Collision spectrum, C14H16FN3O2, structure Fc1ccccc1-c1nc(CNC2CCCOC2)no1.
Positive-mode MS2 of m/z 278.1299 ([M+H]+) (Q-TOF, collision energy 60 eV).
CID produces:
abundant, over 30% at m/z 67.0547 [C5H7+] / 70.0660 [C4H8N+] / 85.0652 [C5H9O+] / 95.0295 [C6H4F+] / 123.0243.
less abundant, 5 to 30% at m/z 65.0390 [C5H5+] / 74.0156 / 75.0234 [C6H3+] / 80.0496 [C5H6N+] / 83.0497 [C5H7O+] / 102.0344 / 114.0913 [C6H12NO+] / 123.0360.
low abundance, up to 5% at m/z 68.0499 [C4H6N+] / 86.0960 [C5H12N+] / 122.0402.
Collision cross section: 166.2
